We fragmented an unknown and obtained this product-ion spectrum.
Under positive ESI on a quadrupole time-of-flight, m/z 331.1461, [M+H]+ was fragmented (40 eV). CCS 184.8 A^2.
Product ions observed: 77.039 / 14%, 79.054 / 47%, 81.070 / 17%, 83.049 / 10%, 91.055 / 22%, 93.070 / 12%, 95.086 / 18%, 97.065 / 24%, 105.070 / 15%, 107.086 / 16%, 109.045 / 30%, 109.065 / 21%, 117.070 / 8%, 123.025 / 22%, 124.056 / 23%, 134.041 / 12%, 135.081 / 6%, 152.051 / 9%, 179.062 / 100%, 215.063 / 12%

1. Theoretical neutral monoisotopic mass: 330.1380
2. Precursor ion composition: C18H20FN2O3+
3. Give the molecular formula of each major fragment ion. 179.062 C9H8FN2O+; 109.045 C7H6F+; 107.086 C8H11+; 97.065 C6H9O+; 95.086 C7H11+; 91.055 C7H7+; 81.070 C6H9+; 79.054 C6H7+
4. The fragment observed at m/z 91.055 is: C7H7+
5. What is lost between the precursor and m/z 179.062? C9H12O2
6. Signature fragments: 109.045 = fluorobenzyl, 77.039 = phenyl
7. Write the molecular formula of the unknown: C18H19FN2O3
8. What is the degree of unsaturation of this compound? 10
9. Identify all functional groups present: amide, benzene ring, aryl fluoride
10. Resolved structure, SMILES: O=C(Nc1cc(-c2ccccc2F)on1)C1CC1C1CCOCC1
